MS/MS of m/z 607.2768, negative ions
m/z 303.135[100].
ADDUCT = [2M-H]-
FORMULA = C16H20N2O4
INSTRUMENT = Bruker timsTOF Pro 2
COLLISION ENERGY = 40 eV
CCS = 238.1
